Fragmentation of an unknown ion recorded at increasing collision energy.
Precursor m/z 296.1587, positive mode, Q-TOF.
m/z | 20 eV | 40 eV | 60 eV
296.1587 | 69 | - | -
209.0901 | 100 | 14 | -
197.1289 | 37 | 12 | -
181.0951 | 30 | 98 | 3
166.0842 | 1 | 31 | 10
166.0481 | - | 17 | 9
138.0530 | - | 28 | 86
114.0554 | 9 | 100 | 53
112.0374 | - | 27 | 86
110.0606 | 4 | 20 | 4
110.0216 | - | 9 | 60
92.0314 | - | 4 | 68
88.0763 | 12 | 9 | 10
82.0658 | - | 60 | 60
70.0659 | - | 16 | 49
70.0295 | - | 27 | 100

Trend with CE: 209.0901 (C8H12F3N2O+) dominant early, 70.0295 (C3H4NO+) dominant late.
1. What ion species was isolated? [M+H]+
2. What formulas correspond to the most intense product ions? 209.0901 C8H12F3N2O+; 197.1289 C10H17N2O2+; 181.0951 C7H12F3N2+; 166.0842 C7H11F3N+; 166.0481 C6H7F3NO+; 138.0530 C5H7F3N+; 114.0554 C5H8NO2+; 112.0374 C3H5F3N+
3. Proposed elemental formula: C12H20F3N3O2
4. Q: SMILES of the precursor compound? O=C(N1CCOCC1)N1CCCC(NCC(F)(F)F)C1
